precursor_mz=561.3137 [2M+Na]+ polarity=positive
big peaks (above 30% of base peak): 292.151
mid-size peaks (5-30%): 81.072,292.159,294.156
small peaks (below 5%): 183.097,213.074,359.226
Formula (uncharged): C14H23NO4
Note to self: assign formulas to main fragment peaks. 292.151 C14H23NNaO4+, 81.072 C6H9+
Which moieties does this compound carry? carboxylic acid, amide, methoxy, pyrrolidine
Tentative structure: COCCC1(C(=O)N2CCC(C)(C(=O)O)C2)CCC1
Instrument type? Bruker timsTOF Pro 2
Energy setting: 60 eV
CCS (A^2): 224.8
